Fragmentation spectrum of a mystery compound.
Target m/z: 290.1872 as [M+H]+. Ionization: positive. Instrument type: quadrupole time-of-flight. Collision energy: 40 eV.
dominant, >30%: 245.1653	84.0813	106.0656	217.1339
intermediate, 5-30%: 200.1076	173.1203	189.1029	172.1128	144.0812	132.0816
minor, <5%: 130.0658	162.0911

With [M+H]+ as the ion type, we get M = 290.1872 - 1.0073 = 289.1799.
Even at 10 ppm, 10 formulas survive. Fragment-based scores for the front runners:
C16H23N3O2 +3.1 ppm, 100%
C9H20FN9O +8.4 ppm, 98%
C11H21F2N7 -9.4 ppm, 48%
Fragments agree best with C16H23N3O2, which has 7 rings plus double bonds and a +3.1 ppm error.
Product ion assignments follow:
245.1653 C15H21N2O+, loss of formamide (or NH3 + CO) (CH3NO)
217.1339 C13H17N2O+, loss of C3H7NO
200.1076 C13H14NO+, loss of C3H10N2O
189.1029 C11H13N2O+, loss of C5H11NO
173.1203 C12H15N+, loss of C4H9N2O2
106.0656 C7H8N+, loss of C9H16N2O2
84.0813 C5H10N+, loss of C11H14N2O2
What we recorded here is N-ethyl-2-{4-[(2-oxoazepan-3-yl)amino]phenyl}acetamide, with formula C16H23N3O2 and SMILES CCNC(=O)Cc1ccc(NC2CCCCNC2=O)cc1.
